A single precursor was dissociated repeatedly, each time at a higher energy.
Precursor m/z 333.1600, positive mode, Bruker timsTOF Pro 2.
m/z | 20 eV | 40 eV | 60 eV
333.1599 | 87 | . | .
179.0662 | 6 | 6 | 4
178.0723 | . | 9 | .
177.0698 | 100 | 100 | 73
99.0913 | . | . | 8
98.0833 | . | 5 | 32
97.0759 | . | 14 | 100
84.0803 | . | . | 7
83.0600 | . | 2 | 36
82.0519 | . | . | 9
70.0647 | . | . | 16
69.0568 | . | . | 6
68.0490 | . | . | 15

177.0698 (C6H13N2O2S+) rules the low-energy spectrum, and 97.0759 (C5H9N2+) rules the high-energy one.
Adduct: [M+H]+
Fragments: 177.0698 C6H13N2O2S+, 98.0833 C5H10N2+, 97.0759 C5H9N2+, 83.0600 C4H7N2+, 70.0647 C4H8N+, 68.0490 C4H6N+
Formula: C13H24N4O4S
Smiles: CS(=O)(=O)N1CCN(CC(=O)NC2CCCCNC2=O)CC1
